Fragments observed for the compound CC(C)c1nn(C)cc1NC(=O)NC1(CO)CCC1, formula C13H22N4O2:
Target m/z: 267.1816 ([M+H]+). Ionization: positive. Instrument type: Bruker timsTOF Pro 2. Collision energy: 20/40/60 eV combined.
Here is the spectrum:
{(166.0988 100%) "C8H12N3O+";(267.1824 40%) "C13H23N4O2+";(124.0515 36%) "C5H6N3O+";(102.0919 5%) "C5H12NO+";(84.0814 2%) "C5H10N+";(96.0561 2%) "C4H6N3+";(81.0461 2%) "C4H5N2+"}
